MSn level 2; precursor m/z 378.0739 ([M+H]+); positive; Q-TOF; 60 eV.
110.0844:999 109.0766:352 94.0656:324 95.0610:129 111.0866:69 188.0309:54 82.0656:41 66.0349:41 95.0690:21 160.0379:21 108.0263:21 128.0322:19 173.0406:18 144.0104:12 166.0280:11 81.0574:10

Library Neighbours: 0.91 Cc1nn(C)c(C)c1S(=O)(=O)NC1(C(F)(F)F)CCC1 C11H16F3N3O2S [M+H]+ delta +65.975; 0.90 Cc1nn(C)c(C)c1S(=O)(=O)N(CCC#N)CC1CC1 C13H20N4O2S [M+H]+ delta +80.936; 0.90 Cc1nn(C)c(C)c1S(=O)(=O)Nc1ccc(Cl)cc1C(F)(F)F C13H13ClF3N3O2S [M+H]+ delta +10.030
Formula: C14H14F3N3O4S
Groups: carboxylic acid; aniline nitrogen; sulfonamide; benzene ring; pyrazole; trifluoromethyl
Smiles: c1(C(F)(F)F)cc(NS(=O)(=O)c2c(C)nn(C)c2C)ccc1C(=O)O
